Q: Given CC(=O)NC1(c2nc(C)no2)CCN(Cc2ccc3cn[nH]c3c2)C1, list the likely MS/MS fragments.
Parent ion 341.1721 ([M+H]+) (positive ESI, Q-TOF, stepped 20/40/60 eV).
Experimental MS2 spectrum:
{"data": {"131.061": [100, "C8H7N2+"], "341.173": [31, "C17H21N6O2+"], "211.119": [21, "C9H15N4O2+"], "77.039": [9, "C6H5+"], "103.055": 5, "127.087": [4, "C6H11N2O+"], "104.051": 4, "85.077": 3}}
Ion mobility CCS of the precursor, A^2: 184.9
